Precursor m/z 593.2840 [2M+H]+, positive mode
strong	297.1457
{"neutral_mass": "296.1386", "formula": "C15H16N6O", "smiles": "O=C(c1cc[nH]c1)N1CCC(Nc2ccc3nccn3n2)C1", "instrument": "Bruker timsTOF Pro 2", "collision_energy": "40 eV", "ccs": "283.3"}
